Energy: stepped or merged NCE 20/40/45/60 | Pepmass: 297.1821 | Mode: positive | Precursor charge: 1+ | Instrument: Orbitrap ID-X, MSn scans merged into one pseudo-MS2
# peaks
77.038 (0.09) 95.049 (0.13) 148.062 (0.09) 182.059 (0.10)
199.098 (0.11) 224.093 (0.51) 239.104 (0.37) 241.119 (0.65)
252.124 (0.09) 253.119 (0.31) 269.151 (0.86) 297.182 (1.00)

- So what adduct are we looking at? [M+H]+
- Neutral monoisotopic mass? 296.1749
- What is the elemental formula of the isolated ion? C16H21N6+
- Which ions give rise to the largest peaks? 269.151 C14H17N6+; 253.119 C13H13N6+; 252.124 C14H14N5+; 241.119 C12H13N6+; 239.104 C12H11N6+; 224.093 C12H10N5+; 148.062 C6H6N5+; 77.038 C6H5+
- Which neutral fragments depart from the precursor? C2H4 (ethylene) to 269.151; C2H7N (dimethylamine or ethylamine) to 252.124; C4H11N (diethylamine) to 224.093
- Anything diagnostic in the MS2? 77.038 = phenyl
- Neutral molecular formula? C16H20N6
- Ring/double-bond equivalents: 10
- Enter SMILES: CCN(CC)c1nc(Nc2ccccc2)c2cnn(C)c2n1
- Structure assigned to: N~6~,N~6~-diethyl-1-methyl-N~4~-phenyl-1H-pyrazolo(3,4-d)pyrimidine-4,6-diamine
